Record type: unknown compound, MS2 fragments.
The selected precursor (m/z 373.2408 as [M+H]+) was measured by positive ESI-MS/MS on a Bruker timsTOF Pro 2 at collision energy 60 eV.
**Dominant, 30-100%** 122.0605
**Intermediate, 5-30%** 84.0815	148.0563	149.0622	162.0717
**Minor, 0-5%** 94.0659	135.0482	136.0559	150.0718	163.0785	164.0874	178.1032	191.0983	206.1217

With [M+H]+ as the ion type, we get M = 373.2408 - 1.0073 = 372.2335.
Candidate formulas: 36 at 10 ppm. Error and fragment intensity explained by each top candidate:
C18H30F2N4O2 -0.4 ppm, 74%
C19H34FN2O2P -1.8 ppm, 81%
C21H29FN4O +2.6 ppm, 85%
C18H33FN4OS -6.4 ppm, 78%
C16H32N6O2S +7.5 ppm, 78%
C21H29FN4O accounts for the largest share of fragment intensity and is selected (+2.6 ppm, RDBE 9).
Candidate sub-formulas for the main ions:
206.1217 C12H15FN2+, loss of C9H15N2O
164.0874 C10H11FN+, loss of C11H19N3O
163.0785 C10H10FN+, loss of C11H20N3O
162.0717 C10H9FN+, loss of C11H21N3O
150.0718 C9H9FN+, loss of C12H21N3O
149.0622 C9H8FN+, loss of C12H22N3O
148.0563 C9H7FN+, loss of C12H23N3O
122.0605 C7H8NO+, loss of C14H22FN3
84.0815 C5H10N+, loss of C16H20FN3O
Each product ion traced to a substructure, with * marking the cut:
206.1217 *c1cc(F)ccc1N1CCN(CC)CC1
122.0605 *C(=O)c1ccn(C)c1C
This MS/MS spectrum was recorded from CCN1CCN(c2ccc(F)cc2C(C)NC(=O)c2ccn(C)c2C)CC1, which has the formula C21H29FN4O.
Isomers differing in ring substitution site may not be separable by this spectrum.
